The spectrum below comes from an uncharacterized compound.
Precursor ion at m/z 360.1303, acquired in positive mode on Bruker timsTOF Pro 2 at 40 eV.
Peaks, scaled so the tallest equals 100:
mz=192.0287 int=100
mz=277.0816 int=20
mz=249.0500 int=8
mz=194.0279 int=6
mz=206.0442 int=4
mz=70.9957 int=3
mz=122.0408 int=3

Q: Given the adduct [M+H]+, what is the neutral mass? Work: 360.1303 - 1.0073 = 359.1230 Da.
Of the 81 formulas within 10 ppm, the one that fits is C17H18FN5OS (+3.9 ppm, RDBE 11).
Identify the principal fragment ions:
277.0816 C14H14FN2OS+, loss of C3H5N3
249.0500 C12H10FN2OS+, loss of C5H9N3
206.0442 C11H9FNS+, loss of C6H10N4O
192.0287 C10H7FNS+, loss of C7H12N4O
Cleavage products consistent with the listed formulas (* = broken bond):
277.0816 *C1COCCN1Cc1csc(-c2ccccc2F)n1
249.0500 *OCCN(*)Cc1csc(-c2ccccc2F)n1
192.0287 *Cc1csc(-c2ccccc2F)n1
Taken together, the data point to Cn1ncnc1C1COCCN1Cc1csc(-c2ccccc2F)n1 (C17H18FN5OS).
